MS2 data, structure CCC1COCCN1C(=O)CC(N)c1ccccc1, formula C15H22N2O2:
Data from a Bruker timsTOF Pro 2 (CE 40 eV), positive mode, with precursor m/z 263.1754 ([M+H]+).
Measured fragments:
# +++ (above 30% of base peak)
70.029,88.040,100.040,106.066
# ++ (5-30%)
114.092,116.108,131.050,142.087
